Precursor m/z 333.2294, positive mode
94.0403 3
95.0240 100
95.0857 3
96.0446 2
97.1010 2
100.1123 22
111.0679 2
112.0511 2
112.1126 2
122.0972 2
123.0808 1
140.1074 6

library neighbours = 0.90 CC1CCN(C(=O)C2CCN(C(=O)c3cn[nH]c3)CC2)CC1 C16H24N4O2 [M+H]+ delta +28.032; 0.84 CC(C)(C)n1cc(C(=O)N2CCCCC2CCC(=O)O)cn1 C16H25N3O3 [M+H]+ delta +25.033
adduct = [M+H]+
neutral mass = 332.2212
formula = C18H28N4O2
fragments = 140.1074 C8H14NO+, 100.1123 C6H14N+, 95.0240 C4H3N2O+
groups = amide; lactam; pyrazole
smiles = CCC1(CC)CNC(=O)C1NC(=O)c1ccn(C2CCCCC2)n1
instrument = Bruker timsTOF Pro 2
collision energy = 60 eV
ccs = 185.1
